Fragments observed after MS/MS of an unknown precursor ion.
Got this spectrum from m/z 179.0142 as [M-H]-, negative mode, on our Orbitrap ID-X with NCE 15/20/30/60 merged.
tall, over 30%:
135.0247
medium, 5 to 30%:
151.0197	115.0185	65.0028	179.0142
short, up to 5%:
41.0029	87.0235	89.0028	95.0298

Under [M-H]-, neutral M equals 179.0142 + 1.0073 = 180.0215 Da.
Note: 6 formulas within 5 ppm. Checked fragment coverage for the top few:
C4H6ClFN4O +0.3 ppm, 25%
C12H4O2 +1.9 ppm, 25%
C7H7F3S -3.2 ppm, 2%
C9H5FO3 -4.4 ppm, 100%
Best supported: C9H5FO3, mass error -4.4 ppm, RDBE 7.
With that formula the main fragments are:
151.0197 C8H4FO2-, loss of carbon monoxide (CO)
135.0247 C8H4FO-, loss of carbon dioxide (CO2)
115.0185 C8H3O-, loss of CHFO2
87.0235 C7H3-, loss of C2HFO3
Portions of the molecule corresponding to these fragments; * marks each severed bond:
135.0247 *c1coc2ccc(F)cc12
115.0185 *c1ccc2occ(*)c2c1
The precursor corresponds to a C9H5FO3 species with structure O=C(O)c1coc2ccc(F)cc12.
